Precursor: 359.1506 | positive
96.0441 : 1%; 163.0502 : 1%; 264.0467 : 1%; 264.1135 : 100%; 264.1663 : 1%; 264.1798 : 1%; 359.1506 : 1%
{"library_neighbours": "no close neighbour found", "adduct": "[M+H]+", "formula": "C21H18N4O2", "fragments": "264.1135 C16H14N3O+", "smiles": "Nc1ncccc1-c1cc(Cc2ccc(COc3ccccn3)cc2)no1", "instrument": "Orbitrap ID-X", "collision_energy": "15% (normalized)"}
